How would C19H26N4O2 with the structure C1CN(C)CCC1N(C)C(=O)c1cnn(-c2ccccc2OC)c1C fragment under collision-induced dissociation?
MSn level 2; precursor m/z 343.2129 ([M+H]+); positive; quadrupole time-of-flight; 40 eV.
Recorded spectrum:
<productMz>215.0823 200.0587 172.0640 98.0970 183.0564</productMz>
<rel>1.000 0.159 0.061 0.026 0.024</rel>
<label>"C12H11N2O2+" "C11H8N2O2+" "C10H8N2O+" "C6H12N+" "C11H7N2O+"</label>
